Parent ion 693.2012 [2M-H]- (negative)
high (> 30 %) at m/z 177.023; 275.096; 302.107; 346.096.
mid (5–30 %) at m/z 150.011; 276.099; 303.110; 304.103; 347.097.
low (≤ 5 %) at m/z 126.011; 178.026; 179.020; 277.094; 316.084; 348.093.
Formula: C17H18ClN3O3
Precursor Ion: C34H35Cl2N6O6-
Fragments: 346.096 C17H17ClN3O3-, 302.107 C16H17ClN3O-, 177.023 C9H6ClN2-
Groups: carboxylic acid; amide; benzene ring; pyrrolidine; pyrazole; aryl chloride
Smiles: c1(Cl)ccccc1-n1cc(C(=O)N2CC(C)C(C)(C(=O)O)C2)cn1
Instrument: Bruker timsTOF Pro 2
Collision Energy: 60 eV
Ccs: 248.4
